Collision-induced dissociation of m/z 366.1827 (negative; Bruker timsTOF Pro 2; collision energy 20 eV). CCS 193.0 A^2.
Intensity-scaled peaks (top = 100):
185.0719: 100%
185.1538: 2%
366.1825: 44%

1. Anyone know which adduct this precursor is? [M-H]-
2. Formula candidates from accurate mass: C21H25N3O3 (+1.0 ppm), C18H29ClF3NO (+2.7 ppm), C21H28ClF2N (+5.8 ppm), C17H31ClFNO4 (-7.0 ppm), C16H31F2N3S2 (-7.5 ppm); 48 CHNOPSFCl formulas within 10 ppm
3. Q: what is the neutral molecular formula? C21H25N3O3
4. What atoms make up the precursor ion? C21H24N3O3-
5. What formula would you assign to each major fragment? 185.0719 C11H9N2O-
6. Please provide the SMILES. CC(=O)N1CCC(CCC(=O)Nc2cnccc2Oc2ccccc2)CC1
